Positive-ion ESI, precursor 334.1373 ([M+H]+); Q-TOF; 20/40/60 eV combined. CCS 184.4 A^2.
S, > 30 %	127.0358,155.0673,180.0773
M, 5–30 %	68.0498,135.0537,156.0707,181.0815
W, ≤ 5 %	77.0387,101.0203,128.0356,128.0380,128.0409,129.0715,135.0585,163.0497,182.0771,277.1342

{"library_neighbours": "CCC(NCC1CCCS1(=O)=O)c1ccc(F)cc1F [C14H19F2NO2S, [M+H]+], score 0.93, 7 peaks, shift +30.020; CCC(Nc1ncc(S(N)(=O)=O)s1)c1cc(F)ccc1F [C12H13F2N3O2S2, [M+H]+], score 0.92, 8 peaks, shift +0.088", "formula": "C17H17F2N3O2", "fragments": "180.0773 C8H10N3O2+, 163.0497 C8H7N2O2+, 155.0673 C9H9F2+, 135.0537 C7H7N2O+, 68.0498 C4H6N+", "groups": "amide, benzene ring, pyrimidine, aryl fluoride", "smiles": "C1CC1c1nc(C(=O)NC(C)(C)c2ccc(F)c(F)c2)cc(=O)[nH]1"}
